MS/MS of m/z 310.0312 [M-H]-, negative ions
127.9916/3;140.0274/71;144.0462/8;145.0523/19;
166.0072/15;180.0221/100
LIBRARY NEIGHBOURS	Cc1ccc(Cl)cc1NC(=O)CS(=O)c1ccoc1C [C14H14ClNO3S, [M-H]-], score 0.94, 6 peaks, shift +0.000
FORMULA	C14H14ClNO3S
PRECURSOR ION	C14H13ClNO3S-
RDBE	8
GROUPS	amide; benzene ring; furan; aryl chloride
SMILES	Cc1cc(Cl)ccc1NC(=O)CS(=O)c1ccoc1C
NAME	N-(4-chloro-2-methylphenyl)-2-[(2-methylfuran-3-yl)sulfinyl]acetamide
INSTRUMENT	Bruker timsTOF Pro 2
COLLISION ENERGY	40 eV
CCS	167.4
